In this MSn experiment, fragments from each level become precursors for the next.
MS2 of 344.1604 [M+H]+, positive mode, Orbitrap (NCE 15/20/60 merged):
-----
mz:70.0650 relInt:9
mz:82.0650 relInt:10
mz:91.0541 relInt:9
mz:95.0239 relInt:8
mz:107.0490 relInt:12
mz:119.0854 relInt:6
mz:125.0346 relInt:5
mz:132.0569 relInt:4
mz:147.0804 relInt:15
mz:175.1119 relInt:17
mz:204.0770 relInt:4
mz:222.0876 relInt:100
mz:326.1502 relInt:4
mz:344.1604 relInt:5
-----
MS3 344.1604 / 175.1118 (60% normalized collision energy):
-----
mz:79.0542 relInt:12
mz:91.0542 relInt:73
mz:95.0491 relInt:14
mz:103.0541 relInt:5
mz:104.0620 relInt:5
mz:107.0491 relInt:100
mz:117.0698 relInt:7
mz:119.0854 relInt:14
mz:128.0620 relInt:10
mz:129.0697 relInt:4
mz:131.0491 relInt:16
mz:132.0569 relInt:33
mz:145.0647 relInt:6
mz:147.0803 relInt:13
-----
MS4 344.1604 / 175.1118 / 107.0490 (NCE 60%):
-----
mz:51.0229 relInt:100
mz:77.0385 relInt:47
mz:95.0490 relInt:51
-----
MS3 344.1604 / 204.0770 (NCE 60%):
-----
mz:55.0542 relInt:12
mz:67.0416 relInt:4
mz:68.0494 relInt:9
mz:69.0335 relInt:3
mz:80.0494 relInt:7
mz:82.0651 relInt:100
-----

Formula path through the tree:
C18H22N3O4+, minus C6H7N3O3 gives C12H15O+, minus C5H8 gives C7H7O+
C18H22N3O4+, minus C8H12O2 gives C10H10N3O2+
{"formula": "C18H21N3O4", "smiles": "CCOc1ccc(C2CCCN2C(=O)Cn2ccc(C(=O)O)n2)cc1"}
